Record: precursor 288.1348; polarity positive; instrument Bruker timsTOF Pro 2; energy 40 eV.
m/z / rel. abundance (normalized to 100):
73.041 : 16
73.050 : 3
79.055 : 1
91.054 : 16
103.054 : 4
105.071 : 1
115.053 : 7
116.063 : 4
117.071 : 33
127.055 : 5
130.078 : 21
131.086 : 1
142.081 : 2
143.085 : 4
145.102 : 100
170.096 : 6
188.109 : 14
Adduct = [M+H-NH3]+
Candidate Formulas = C10H23F3N4OS (-1.3 ppm), C15H20N4O3 (+1.7 ppm), C11H24F3N2O2P (+4.4 ppm), C14H24O7 (+6.1 ppm), C15H23ClF2N2 (+7.5 ppm); 20 CHNOPSFCl formulas within 10 ppm
Formula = C15H20N4O3
Fragments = 145.102 C11H13+; 130.078 C10H10+; 117.071 C9H9+; 91.054 C7H7+; 73.041 C2H5N2O+
Smiles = NC(=O)C(NC(=O)NCC1CCCc2ccccc21)C(N)=O
